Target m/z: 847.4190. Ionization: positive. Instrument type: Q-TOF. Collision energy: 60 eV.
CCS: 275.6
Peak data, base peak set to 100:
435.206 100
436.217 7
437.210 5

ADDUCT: [2M+Na]+
NEUTRAL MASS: 412.2162
FORMULA: C24H29FN2O3
PRECURSOR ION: C48H58F2N4NaO6+
